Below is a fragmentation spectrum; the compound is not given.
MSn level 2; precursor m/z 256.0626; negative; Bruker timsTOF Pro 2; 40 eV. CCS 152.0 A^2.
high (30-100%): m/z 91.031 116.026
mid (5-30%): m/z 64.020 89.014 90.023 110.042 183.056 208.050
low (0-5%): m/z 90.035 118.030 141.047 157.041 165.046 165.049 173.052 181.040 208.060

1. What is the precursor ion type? [M-H]-
2. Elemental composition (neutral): C12H8FN5O
3. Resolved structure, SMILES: O=C(Nc1ccccc1F)c1ccc2nnnn2c1
